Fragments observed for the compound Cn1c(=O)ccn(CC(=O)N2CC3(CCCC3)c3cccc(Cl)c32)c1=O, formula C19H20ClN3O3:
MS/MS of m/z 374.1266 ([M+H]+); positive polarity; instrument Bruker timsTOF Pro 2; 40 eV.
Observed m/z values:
Medium, 5-30% at m/z 82.029, 208.089 [C12H15ClN+], 374.127 [C19H21ClN3O3+], 167.046 [C7H7N2O3+], 271.099.
Tall, above 30% of base peak at m/z 220.089 [C13H15ClN+], 139.051 [C6H7N2O2+].
Ion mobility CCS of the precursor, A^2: 189.3
